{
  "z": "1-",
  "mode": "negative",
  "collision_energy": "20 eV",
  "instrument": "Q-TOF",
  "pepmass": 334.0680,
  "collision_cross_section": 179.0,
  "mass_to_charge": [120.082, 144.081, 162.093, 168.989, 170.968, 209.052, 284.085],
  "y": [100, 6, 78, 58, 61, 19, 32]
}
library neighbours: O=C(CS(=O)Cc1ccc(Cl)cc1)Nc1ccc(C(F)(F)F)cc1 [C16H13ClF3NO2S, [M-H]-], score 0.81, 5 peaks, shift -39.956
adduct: [M-H]-
candidate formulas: C17H18ClNO2S (+1.8 ppm), C13H16F2NO5P (+5.6 ppm), C8H17ClF2N5O3P (+8.1 ppm); 90 CHNOPSFCl formulas within 10 ppm
formula: C17H18ClNO2S
smiles: Cc1cccc(C)c1NC(=O)CS(=O)Cc1cccc(Cl)c1
